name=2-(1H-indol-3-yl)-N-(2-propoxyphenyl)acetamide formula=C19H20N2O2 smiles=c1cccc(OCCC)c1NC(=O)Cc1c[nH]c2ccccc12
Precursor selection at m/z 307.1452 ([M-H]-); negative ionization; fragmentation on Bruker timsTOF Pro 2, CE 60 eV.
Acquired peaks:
107.0378:100.0 [C6H5NO-] 108.0455:75.2 [C6H6NO-] 116.0502:2.1 [C8H6N-] 128.0509:14.1 [C9H6N-] 129.0600:3.7 [C9H7N-] 130.0656:6.1 [C9H8N-] 134.0250:25.1 [C7H4NO2-]
